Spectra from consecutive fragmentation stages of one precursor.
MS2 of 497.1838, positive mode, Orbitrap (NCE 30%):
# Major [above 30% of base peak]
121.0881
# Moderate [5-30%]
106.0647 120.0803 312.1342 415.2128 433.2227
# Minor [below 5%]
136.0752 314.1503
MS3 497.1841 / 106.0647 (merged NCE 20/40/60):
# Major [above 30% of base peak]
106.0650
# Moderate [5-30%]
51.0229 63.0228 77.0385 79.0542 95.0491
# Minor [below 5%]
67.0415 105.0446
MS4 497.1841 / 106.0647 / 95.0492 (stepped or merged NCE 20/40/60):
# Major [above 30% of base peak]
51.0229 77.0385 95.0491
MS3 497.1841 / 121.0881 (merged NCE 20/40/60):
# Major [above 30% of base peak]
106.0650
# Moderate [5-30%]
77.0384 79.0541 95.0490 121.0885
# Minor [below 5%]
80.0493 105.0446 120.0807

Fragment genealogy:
C25H29N4O5S+, minus C18H21N3O5S gives C7H8N+
C25H29N4O5S+, minus C17H18N3O5S gives C8H11N+
1. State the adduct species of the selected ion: [M+H]+
2. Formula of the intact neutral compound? C25H28N4O5S
3. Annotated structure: CCCc1nn2c(c1-c1ccc(OC)c(S(=O)(=O)Nc3ccc(CC)cc3)c1)NC(=O)CCC2=O
